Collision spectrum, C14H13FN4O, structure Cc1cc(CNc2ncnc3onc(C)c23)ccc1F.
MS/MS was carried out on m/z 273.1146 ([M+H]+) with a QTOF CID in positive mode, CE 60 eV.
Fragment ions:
77.0398	66
95.0300	8
97.0460	17
101.0394	9
102.0469	7
103.0552	48
121.0462	5
123.0614	100
Ion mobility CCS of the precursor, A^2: 165.3
